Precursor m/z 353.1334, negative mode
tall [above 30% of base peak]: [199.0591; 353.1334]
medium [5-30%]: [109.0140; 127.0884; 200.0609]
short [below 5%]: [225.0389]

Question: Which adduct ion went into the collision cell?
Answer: [M-H]-
Question: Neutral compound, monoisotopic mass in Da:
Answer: 354.1402
Question: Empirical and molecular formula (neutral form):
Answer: C20H22N2O2S
Question: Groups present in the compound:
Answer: amide; thioether; benzene ring; piperazine
Question: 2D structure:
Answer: CC(=O)N1CCN(C(=O)C(Sc2ccccc2)c2ccccc2)CC1
Question: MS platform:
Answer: Bruker timsTOF Pro 2
Question: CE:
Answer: stepped 20/40/60 eV
Question: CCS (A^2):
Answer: 187.9
